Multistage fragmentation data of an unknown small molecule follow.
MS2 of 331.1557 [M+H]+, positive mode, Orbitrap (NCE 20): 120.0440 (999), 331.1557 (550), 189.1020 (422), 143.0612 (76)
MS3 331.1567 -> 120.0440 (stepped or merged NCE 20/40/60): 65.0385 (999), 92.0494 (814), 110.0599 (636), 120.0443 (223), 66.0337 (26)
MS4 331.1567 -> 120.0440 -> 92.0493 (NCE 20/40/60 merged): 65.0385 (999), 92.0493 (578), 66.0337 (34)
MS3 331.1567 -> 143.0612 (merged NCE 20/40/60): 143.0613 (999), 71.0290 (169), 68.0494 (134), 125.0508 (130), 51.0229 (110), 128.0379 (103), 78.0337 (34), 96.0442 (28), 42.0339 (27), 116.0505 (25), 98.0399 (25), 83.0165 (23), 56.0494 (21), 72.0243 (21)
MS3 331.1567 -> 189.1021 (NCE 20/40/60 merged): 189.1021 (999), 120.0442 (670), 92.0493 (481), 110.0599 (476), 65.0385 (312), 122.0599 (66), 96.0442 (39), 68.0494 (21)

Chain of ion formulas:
C17H20FN4O2+ -(C10H14FN3O)-> C7H6NO+ -(CO)-> C6H6N+
C17H20FN4O2+ -(C11H12N2O)-> C6H8FN2O+
C17H20FN4O2+ -(C6H7FN2O)-> C11H13N2O+
FORMULA: C17H19FN4O2
SMILES: CCc1ncnc(OC2CCN(C(=O)c3cccnc3C)C2)c1F
